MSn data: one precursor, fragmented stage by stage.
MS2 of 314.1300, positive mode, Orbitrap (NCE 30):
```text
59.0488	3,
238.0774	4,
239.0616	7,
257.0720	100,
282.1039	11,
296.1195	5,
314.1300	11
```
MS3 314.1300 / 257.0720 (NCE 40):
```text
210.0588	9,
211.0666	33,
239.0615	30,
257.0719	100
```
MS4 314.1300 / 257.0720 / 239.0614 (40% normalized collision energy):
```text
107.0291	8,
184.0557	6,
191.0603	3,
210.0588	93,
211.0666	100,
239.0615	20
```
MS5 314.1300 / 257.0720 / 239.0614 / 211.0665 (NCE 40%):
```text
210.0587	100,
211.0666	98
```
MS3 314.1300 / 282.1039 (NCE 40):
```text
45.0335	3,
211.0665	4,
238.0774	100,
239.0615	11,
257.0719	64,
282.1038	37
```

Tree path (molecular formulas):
C17H17FN3O2+, minus CH4O gives C16H13FN3O+
ADDUCT: [M+H]+
FORMULA: C17H16FN3O2
SMILES: COCCNC(=O)c1nc2ccccn2c1-c1ccc(F)cc1
